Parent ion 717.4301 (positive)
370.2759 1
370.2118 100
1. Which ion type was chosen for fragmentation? [2M+Na]+
2. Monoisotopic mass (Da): 347.2209
3. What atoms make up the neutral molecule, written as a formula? C19H29N3O3
4. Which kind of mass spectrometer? Bruker timsTOF Pro 2
5. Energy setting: 20 eV
6. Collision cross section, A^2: 271.9
